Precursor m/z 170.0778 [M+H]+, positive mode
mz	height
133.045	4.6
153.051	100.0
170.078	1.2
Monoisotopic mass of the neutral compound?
169.0703
Which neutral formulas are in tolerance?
C9H9F2N (+1.3 ppm)
Formula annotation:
C9H9F2N
Assign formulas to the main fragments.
153.051 C9H7F2+, 133.045 C9H6F+
Which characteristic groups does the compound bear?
primary amine; benzene ring; aryl fluoride
Structure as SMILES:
c1cc(F)c(F)cc1C1CC1N
MS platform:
Orbitrap ID-X
CE:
NCE 15
